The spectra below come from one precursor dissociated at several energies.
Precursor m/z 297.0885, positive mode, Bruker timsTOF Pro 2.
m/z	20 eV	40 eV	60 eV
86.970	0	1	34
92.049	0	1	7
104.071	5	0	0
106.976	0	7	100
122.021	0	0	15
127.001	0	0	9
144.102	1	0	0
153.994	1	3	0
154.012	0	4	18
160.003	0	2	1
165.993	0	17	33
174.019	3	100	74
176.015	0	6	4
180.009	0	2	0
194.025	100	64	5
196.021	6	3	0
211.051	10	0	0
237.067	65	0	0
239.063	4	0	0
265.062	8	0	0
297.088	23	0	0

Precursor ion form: [M+H]+. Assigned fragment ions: 237.067 C9H12F3N2S+; 211.051 C7H10F3N2S+; 194.025 C7H7F3NS+; 174.019 C7H6F2NS+; 165.993 C5H3F3NS+; 154.012 C7H5FNS+. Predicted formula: C11H15F3N2O2S. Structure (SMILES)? CCC(NC(=O)C(C)OC)c1nc(C(F)(F)F)cs1. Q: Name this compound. 2-methoxy-N-{1-[4-(trifluoromethyl)-1,3-thiazol-2-yl]propyl}propanamide.
